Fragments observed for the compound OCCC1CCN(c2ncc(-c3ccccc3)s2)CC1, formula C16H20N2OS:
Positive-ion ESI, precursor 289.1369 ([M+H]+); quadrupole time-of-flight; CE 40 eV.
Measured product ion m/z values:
# m/z  I(rel)  ion
91.055  16  C7H7+
135.027  31
162.037  8  C9H8NS+
177.048  20  C9H9N2S+
187.032  6  C10H7N2S+
189.049  100  C10H9N2S+
191.047  6
203.064  10  C11H11N2S+
215.063  7  C12H11N2S+
243.095  6  C14H15N2S+
287.121  8
289.138  51  C16H21N2OS+
Ion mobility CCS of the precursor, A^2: 171.2
